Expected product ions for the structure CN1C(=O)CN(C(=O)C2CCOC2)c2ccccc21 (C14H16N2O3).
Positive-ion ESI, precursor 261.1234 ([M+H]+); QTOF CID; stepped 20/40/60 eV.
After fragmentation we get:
+++ (> 30 %): [163.087 [C9H11N2O+]]
++ (5–30 %): [99.044 [C5H7O2+],119.061 [C7H7N2+],131.061 [C8H7N2+],132.068 [C8H8N2+],133.077 [C8H9N2+],135.092 [C8H11N2+],145.077 [C9H9N2+],146.084 [C9H10N2+],161.071 [C9H9N2O+],187.086 [C11H11N2O+],215.081 [C12H11N2O2+],243.113 [C14H15N2O2+],261.123 [C14H17N2O3+]]
+ (≤ 5 %): [120.069 [C7H8N2+],147.091 [C9H11N2+]]
Ion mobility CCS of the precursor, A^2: 156.3
